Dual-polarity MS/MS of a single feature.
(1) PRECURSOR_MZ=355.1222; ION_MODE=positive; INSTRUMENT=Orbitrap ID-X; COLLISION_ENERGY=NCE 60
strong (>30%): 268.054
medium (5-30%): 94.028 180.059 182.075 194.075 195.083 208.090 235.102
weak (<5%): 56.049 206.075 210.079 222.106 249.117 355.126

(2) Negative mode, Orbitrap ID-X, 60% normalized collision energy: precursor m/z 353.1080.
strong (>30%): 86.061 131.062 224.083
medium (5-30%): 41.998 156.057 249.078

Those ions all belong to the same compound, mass 354.1149 from 355.1222 as [M+H]+; 354.1153 from 353.1080 as [M-H]-.
1. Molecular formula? C18H18N4O2S
2. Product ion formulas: from the [M-H]- precursor, 224.083 C13H10N3O-, 86.061 C4H8NO-, 41.998 CNO-
3. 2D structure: Cc1cc(-c2nc3ncccc3o2)ccc1NC(=S)NC(=O)C(C)C
